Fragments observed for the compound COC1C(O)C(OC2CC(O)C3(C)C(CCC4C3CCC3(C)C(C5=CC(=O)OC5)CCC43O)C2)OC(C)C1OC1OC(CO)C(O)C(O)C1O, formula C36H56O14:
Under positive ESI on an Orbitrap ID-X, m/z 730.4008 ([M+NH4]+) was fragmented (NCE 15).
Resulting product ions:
#Product m/z;Relative
87.0437;4
129.0542;4
143.0701;10
161.0807;15
273.0971;3
355.2272;47
373.2378;100
391.2486;34
